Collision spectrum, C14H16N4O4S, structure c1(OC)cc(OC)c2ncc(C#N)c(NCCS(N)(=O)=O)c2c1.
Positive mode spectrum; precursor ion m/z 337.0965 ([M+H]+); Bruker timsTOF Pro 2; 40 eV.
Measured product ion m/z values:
#m/e, relative abundance, annotation
156.0562, 5, 
198.0679, 7, 
199.0744, 8, 
200.0584, 52, C11H8N2O2+
210.0656, 7, C12H8N3O+
211.0741, 14, 
212.0820, 9, C12H10N3O+
213.0618, 5, 
214.0693, 9, 
215.0707, 11, 
226.0636, 9, 
227.0696, 18, 
228.0799, 31, 
229.0912, 11, 
230.0931, 13, C12H12N3O2+
240.0771, 7, C13H10N3O2+
241.0872, 37, 
242.0928, 100, C13H12N3O2+
256.1086, 40, C14H14N3O2+
337.0970, 12, C14H17N4O4S+
CCS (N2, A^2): 175.3
